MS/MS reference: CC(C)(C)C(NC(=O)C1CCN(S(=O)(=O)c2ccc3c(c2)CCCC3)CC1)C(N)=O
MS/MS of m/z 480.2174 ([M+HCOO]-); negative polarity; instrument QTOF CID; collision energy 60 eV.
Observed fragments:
ABUNDANT	210.0602
LESS ABUNDANT	146.0981	195.0489
LOW ABUNDANCE	129.1036	193.1342
